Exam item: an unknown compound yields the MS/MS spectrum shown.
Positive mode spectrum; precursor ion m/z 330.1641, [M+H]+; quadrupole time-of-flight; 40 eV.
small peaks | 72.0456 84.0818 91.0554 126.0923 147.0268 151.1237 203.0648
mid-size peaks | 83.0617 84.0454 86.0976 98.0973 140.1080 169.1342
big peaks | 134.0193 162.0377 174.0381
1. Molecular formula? C18H23N3OS
2. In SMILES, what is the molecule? O=C(CCNCc1nc(-c2ccccc2)cs1)NC1CCCC1
